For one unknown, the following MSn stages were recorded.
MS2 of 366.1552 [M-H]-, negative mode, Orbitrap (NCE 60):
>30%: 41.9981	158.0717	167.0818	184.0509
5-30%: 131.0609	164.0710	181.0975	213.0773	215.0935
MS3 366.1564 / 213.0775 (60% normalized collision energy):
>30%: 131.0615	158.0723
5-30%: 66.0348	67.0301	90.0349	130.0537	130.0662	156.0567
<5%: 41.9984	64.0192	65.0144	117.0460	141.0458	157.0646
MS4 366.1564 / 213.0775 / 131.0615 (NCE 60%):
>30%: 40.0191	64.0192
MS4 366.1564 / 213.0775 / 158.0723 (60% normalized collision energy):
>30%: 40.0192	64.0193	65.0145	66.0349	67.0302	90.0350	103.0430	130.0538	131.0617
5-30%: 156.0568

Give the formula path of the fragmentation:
C19H20N5O3-, minus C8H11NO2 gives C11H9N4O-, minus C3H2N2O gives C8H7N2-
C19H20N5O3-, minus C8H11NO2 gives C11H9N4O-, minus C2HNO gives C9H8N3-
Question: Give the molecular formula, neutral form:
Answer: C19H21N5O3
Question: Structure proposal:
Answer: O=C(CN1C(=O)NC2(CCCCC2)C1=O)Nc1cccc(-c2cn[nH]c2)c1
